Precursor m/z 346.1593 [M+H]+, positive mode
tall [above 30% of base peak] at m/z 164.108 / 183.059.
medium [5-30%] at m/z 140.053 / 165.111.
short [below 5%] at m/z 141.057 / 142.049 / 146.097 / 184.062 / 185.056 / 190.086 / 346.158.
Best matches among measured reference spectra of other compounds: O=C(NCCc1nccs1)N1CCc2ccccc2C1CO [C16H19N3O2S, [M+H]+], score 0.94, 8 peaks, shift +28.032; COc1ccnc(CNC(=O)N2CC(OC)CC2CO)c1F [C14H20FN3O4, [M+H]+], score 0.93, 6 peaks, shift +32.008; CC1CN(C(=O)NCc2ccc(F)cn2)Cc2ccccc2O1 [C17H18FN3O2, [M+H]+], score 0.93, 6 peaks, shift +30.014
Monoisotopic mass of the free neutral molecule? 345.1511
Predicted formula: C18H23N3O2S
Groups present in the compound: alcohol; urea; benzene ring; thiazole
Annotation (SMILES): CCc1cnc(C(C)NC(=O)N2CCc3ccccc3C2CO)s1
Best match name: N-[1-(5-ethyl-1,3-thiazol-2-yl)ethyl]-1-(hydroxymethyl)-1,2,3,4-tetrahydroisoquinoline-2-carboxamide
Instrument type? Bruker timsTOF Pro 2
Collision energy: 20 eV
CCS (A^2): 184.8
